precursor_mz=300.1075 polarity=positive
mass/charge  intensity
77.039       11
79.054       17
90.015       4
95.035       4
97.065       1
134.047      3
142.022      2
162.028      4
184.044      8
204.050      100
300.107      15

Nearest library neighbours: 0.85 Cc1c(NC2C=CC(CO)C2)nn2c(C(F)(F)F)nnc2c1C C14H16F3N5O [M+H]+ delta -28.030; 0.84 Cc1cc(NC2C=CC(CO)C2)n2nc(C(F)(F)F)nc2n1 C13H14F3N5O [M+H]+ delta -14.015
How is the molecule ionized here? [M+H]+
Which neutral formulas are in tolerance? C11H19F2NO4S (-0.2 ppm), C12H12F3N5O (+2.8 ppm), C9H19ClFN5OS (+6.5 ppm), C11H16F3NO5 (+7.2 ppm); 33 CHNOPSFCl formulas within 10 ppm
Formula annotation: C12H12F3N5O
2D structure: OCC1C=CC(Nc2cc(C(F)(F)F)nc3ncnn23)C1
Instrument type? Bruker timsTOF Pro 2
CE: 20/40/60 eV combined
Collision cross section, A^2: 163.8
